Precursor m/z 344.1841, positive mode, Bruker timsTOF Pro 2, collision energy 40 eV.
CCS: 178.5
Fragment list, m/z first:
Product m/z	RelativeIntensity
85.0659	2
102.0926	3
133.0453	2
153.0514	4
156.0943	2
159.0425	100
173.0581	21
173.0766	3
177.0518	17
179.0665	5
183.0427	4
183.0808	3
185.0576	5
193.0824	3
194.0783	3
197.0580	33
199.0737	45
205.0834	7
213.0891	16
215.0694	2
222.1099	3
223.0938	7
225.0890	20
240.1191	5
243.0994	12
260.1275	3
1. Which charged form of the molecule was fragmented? [M+H]+
2. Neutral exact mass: 343.1759
3. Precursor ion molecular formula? C18H25F3NO2+
4. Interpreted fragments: 243.0994 C13H14F3O+; 225.0890 C13H12F3+; 213.0891 C12H12F3+; 199.0737 C11H10F3+; 197.0580 C11H8F3+; 185.0576 C10H8F3+; 173.0581 C9H8F3+; 159.0425 C8H6F3+
5. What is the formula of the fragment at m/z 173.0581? C9H8F3+
6. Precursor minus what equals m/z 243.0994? C5H11NO
7. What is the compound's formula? C18H24F3NO2
8. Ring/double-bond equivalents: 6
9. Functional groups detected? amide, benzene ring, trifluoromethyl
10. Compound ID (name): 2-methyl-N-({4-[3-(trifluoromethyl)phenyl]oxan-4-yl}methyl)butanamide
11. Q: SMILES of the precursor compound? CCC(C)C(=O)NCC1(c2cccc(C(F)(F)F)c2)CCOCC1
